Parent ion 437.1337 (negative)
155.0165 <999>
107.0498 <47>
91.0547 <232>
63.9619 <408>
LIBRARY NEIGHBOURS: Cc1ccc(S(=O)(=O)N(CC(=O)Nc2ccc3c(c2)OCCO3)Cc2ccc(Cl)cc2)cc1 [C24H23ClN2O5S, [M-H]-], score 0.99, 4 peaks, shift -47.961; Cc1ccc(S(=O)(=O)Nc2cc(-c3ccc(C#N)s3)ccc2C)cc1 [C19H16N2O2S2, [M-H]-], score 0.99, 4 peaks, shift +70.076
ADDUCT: [M-H]-
NEUTRAL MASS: 438.1413
CANDIDATE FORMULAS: C13H24Cl2N10O3 (0.0 ppm), C24H23FN2O3S (-0.8 ppm), C22H17F3N6O (-1.4 ppm), C12H32ClN6O3PS2 (+1.4 ppm); 122 CHNOPSFCl formulas within 5 ppm
FORMULA: C24H23FN2O3S
PRECURSOR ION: C24H22FN2O3S-
FRAGMENTS: 155.0165 C7H7O2S-; 91.0547 C7H7-; 63.9619 O2S-
RDBE: 14
GROUPS: amide; aniline nitrogen; sulfonamide; benzene ring; aryl fluoride
SMILES: Cc1ccc(S(=O)(=O)N2CCCc3cc(NC(=O)Cc4ccc(F)cc4)ccc32)cc1
INSTRUMENT: Orbitrap ID-X
COLLISION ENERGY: NCE 60
